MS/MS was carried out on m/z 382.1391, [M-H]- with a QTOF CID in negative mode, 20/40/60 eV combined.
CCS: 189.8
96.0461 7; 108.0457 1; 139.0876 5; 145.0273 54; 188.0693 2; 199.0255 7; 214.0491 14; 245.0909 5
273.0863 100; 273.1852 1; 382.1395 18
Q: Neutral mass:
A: 383.1457
Q: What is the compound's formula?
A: C18H20F3N3O3
Q: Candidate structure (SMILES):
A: Cc1noc(C)c1CN(C)C(=O)C(=O)NC(C)c1cccc(C(F)(F)F)c1
Q: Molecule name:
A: N-[(3,5-dimethyl-1,2-oxazol-4-yl)methyl]-N-methyl-N'-{1-[3-(trifluoromethyl)phenyl]ethyl}ethanediamide
